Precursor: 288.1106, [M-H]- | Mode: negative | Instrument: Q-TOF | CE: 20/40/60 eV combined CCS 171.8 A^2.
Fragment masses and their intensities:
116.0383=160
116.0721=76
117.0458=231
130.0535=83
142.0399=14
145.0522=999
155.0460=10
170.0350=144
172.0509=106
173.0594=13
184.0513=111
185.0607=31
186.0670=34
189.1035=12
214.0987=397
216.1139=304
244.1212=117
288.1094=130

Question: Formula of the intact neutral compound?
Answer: C13H15N5O3
Question: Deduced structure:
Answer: CCCN(CC(=O)O)C(=O)c1ccc(-n2cnnn2)cc1
